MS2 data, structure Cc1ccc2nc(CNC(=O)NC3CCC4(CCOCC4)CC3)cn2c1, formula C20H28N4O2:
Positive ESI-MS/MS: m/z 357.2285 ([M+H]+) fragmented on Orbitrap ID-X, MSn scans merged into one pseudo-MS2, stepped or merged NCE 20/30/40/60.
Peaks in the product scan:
[65.039,36] = C5H5+ | [92.049,13] = C6H6N+ | [110.060,24] = C6H8NO+ | [119.060,77] = C7H7N2+ | [145.076,100] = C9H9N2+ | [149.071,2] | [162.102,64] = C9H12N3+ | [188.082,14] = C10H10N3O+ | [357.228,11] = C20H29N4O2+.
